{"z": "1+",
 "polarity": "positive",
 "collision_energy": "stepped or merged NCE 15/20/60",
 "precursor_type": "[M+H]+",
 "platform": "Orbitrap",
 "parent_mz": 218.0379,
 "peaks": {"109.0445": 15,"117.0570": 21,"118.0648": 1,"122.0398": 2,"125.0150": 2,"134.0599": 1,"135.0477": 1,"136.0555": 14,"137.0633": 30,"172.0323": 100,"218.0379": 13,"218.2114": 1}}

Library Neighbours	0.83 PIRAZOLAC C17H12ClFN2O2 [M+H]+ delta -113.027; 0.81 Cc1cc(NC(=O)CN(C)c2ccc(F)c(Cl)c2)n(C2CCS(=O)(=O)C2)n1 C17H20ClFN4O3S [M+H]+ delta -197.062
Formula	C9H9ClFNO2
Fragments	172.0323 C8H8ClFN+, 137.0633 C8H8FN+, 136.0555 C8H7FN+, 117.0570 C8H7N+, 109.0445 C7H6F+
Diagnostic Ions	109.0445 = fluorobenzyl
Name	2-CHLORO-6-FLUORO-DL-PHENYLALANINE
Smiles	NC(Cc1c(F)cccc1Cl)C(=O)O
